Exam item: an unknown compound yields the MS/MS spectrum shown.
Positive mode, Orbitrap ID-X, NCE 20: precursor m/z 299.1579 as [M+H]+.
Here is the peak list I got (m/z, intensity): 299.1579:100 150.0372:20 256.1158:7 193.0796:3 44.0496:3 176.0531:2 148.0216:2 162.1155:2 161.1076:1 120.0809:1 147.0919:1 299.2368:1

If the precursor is [M+H]+, then M = 299.1579 - 1.0073 = 298.1506 Da.
13 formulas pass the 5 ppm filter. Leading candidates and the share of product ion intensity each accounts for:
C18H22N2S +0.9 ppm, 100%
C10H18N8O3 +1.5 ppm, 100%
C15H23FN2OS -3.0 ppm, 84%
Equally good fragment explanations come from C18H22N2S and C10H18N8O3. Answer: C18H22N2S, with +0.9 ppm error and RDBE 9.
My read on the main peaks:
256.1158 C16H18NS+, loss of C2H5N
193.0796 C10H13N2S+, loss of C8H10
150.0372 C8H8NS+, loss of C10H15N
Solution: Vortioxetine (C18H22N2S), SMILES Cc1ccc(Sc2ccccc2N2CCNCC2)c(C)c1.
